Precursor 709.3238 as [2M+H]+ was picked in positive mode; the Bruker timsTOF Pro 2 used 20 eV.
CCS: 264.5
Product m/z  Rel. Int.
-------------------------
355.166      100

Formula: C20H22N2O4
